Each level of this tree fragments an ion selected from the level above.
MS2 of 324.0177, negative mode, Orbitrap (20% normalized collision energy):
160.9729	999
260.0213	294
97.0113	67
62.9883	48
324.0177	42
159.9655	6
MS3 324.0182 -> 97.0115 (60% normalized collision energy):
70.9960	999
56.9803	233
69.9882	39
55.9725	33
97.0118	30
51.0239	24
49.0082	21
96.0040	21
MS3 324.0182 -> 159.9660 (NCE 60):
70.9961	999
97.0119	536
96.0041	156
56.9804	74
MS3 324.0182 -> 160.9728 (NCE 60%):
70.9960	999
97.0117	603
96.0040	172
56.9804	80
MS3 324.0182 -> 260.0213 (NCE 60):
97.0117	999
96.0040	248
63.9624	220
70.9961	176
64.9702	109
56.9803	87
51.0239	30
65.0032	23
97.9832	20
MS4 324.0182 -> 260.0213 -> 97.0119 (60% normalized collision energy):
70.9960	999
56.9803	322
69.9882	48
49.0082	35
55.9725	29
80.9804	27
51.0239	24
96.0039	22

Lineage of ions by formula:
C11H12F2NO4S2- -(C6H7F2NO4S)-> C5H5S-
C11H12F2NO4S2- -(C6H8F2NO2)-> C5H4O2S2-
C11H12F2NO4S2- -(CHFO2)-> C10H11FNO2S2- -(C5H6FNO2S)-> C5H5S-
So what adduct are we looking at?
[M-H]-
Give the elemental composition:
C11H13F2NO4S2
Tentative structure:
Cc1ccsc1S(=O)(=O)N1CCC(C(=O)O)C(F)(F)C1
